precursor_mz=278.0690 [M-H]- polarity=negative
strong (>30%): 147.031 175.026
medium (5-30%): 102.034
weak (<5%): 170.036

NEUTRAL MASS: 279.0756
CANDIDATE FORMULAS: C8H15Cl2N7 (-1.2 ppm), C14H9N5O2 (+2.3 ppm), C13H13NO6 (+7.1 ppm), C8H17ClF3N3S (-7.5 ppm); 29 CHNOPSFCl formulas within 10 ppm
FORMULA: C14H9N5O2
SMILES: c1(C(=O)Nc2nnc(-c3ccoc3)[nH]2)ccc(C#N)cc1
INSTRUMENT: Bruker timsTOF Pro 2
COLLISION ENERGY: 40 eV
CCS: 162.3
